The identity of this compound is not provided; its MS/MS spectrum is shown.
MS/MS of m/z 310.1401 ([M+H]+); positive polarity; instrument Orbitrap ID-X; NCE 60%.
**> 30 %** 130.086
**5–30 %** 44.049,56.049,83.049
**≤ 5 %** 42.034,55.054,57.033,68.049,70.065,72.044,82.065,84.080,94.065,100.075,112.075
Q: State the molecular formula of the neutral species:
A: C14H19N3O5
Q: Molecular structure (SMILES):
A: O=C(CCN1CC(O)CC1CO)Nc1ccccc1[N+](=O)[O-]
